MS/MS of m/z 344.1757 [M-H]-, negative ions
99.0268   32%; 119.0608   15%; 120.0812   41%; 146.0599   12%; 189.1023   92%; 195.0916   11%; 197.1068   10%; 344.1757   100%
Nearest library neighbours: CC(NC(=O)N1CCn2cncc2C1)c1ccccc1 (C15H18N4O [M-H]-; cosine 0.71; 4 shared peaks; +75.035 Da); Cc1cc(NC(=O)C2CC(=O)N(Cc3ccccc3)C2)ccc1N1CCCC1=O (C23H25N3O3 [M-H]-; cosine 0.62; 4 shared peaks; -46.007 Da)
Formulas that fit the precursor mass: C9H28ClN9OS (+1.1 ppm), C22H23N3O (-3.3 ppm), C14H25ClFN7 (-4.1 ppm); 17 CHNOPSFCl formulas within 5 ppm
Molecular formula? C22H23N3O
Functional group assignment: urea; benzene ring
Please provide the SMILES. Cc1ccc(NC(=O)N2CCn3cccc3C2c2ccccc2)cc1C
MS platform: Orbitrap ID-X
Which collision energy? NCE 20%
